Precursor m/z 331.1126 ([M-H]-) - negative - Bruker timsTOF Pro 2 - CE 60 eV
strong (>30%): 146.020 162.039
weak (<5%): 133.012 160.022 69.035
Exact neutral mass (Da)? 332.1195
Formula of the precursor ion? C17H19N2O3S-
m/z 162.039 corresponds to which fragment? C9H8NS-
Loss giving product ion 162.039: C8H11NO3
Molecular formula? C17H20N2O3S
double_bond_equivalents: 9
Functional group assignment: amide; alcohol; benzene ring; thiazole
Candidate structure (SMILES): s1cc(-c2cccc(CNC(=O)C3(O)CCOCC3)c2)nc1C
